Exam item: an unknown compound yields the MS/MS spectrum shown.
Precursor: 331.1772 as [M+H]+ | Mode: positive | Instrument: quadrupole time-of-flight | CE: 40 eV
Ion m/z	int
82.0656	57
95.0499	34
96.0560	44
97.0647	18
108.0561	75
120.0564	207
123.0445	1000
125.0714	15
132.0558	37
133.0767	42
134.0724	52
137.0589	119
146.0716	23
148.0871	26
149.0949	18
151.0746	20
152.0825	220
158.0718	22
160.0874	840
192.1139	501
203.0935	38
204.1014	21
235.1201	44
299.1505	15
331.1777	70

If [M+H]+ is correct, the neutral compound is 331.1772 - 1.0073 = 330.1699 Da.
Candidates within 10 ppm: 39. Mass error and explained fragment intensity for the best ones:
C17H22N4O3 +2.2 ppm, 100%
C15H27N2O4P -2.8 ppm, 99%
C10H19FN10O2 +6.9 ppm, 99%
Top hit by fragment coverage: C17H22N4O3 [+2.2 ppm, RDBE 9]
Fragment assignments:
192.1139 C10H14N3O+, loss of C7H9NO2
160.0874 C9H10N3+, loss of C8H13NO3
152.0825 C7H10N3O+, loss of C10H13NO2
137.0589 C8H9O2+, loss of C9H14N4O
134.0724 C7H8N3+, loss of C10H15NO3
123.0445 C7H7O2+, loss of C10H16N4O
120.0564 C6H6N3+, loss of C11H17NO3
108.0561 C5H6N3+, loss of C12H17NO3
82.0656 C5H8N+, loss of C12H15N3O3
Here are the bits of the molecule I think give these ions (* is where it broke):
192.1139 *CC1CC(OC)CN1c1ccncn1
160.0874 *CC1CC(*)CN1c1ccncn1
152.0825 *C(CN(*)c1ccncn1)OC
123.0445 *C(=O)c1occc1CC
Taken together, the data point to N(CC1CC(OC)CN1c1ccncn1)C(=O)c1occc1CC (C17H22N4O3).
